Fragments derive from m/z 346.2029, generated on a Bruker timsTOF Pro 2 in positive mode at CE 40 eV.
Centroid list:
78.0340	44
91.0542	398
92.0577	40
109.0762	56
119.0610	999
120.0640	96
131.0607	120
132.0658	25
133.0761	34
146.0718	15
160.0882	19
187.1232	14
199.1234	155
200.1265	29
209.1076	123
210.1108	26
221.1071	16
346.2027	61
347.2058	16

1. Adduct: [M+H]+
2. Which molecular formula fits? C21H23N5
3. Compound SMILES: n1(Cc2ccccc2)nc(C)c(CNCc2cnc3ccccn23)c1C
4. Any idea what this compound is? [(1-benzyl-3,5-dimethyl-1H-pyrazol-4-yl)methyl]({imidazo[1,2-a]pyridin-3-yl}methyl)amine
